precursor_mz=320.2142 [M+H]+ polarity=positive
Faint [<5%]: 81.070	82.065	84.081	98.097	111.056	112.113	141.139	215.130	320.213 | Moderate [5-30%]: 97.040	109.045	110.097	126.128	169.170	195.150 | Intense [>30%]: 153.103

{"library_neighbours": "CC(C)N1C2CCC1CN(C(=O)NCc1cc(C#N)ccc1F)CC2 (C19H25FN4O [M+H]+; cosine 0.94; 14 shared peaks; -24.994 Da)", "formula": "C18H26FN3O", "diagnostic_ions": "109.045 = fluorobenzyl", "smiles": "CC(C)N1C2CCC1CN(C(=O)NCc1cccc(F)c1)CC2", "instrument": "Bruker timsTOF Pro 2", "collision_energy": "40 eV", "ccs": "172.2"}
